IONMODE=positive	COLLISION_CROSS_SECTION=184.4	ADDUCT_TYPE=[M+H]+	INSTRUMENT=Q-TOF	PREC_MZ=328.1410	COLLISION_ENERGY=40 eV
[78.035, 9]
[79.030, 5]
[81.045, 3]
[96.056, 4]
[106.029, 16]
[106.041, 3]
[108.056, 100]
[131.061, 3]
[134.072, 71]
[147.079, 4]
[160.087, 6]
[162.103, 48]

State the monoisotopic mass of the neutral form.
327.1331
Molecular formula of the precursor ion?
C16H18N5O3+
Give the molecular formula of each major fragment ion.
162.103 C9H12N3+; 160.087 C9H10N3+; 134.072 C7H8N3+; 108.056 C5H6N3+; 106.029 C6H4NO+; 96.056 C4H6N3+; 79.030 C4H3N2+; 78.035 C5H4N+
Suggest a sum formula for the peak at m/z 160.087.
C9H10N3+
Loss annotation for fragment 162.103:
C7H6N2O3
Proposed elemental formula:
C16H17N5O3
What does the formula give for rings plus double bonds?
11
What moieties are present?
carboxylic acid, amide, pyridine, piperidine, pyrimidine
Compound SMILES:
C1CN(c2ncccn2)CCC1NC(=O)c1ccc(C(=O)O)nc1
Name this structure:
5-{[1-(pyrimidin-2-yl)piperidin-4-yl]carbamoyl}pyridine-2-carboxylic acid
